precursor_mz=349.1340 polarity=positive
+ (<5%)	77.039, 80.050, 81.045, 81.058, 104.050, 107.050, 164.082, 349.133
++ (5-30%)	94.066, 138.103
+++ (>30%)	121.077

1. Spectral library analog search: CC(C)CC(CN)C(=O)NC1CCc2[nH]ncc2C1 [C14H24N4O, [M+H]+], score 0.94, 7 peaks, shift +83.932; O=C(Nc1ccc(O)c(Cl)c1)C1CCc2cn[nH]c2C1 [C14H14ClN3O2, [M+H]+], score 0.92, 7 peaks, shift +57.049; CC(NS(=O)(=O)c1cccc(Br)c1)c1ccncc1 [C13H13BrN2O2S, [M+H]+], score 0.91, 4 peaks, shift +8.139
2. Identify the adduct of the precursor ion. [M+H]+
3. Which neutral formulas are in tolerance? C11H15F3N8O2 (-0.8 ppm), C9H26ClN6O2PS (+0.9 ppm), C16H20N4O3S (+3.2 ppm), C18H18F2N2O3 (-5.2 ppm), C15H19F3N2O4 (-8.5 ppm); 86 CHNOPSFCl formulas within 10 ppm
4. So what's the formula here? C16H20N4O3S
5. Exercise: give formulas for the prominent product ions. 138.103 C7H12N3+, 121.077 C7H9N2+, 94.066 C6H8N+
6. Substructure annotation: sulfone; urea; benzene ring; pyrazole
7. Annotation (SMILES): C(=O)(NCc1ccc(S(C)(=O)=O)cc1)NC1CCCc2cn[nH]c21
8. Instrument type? Bruker timsTOF Pro 2
9. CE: 20/40/60 eV combined
10. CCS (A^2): 172.3
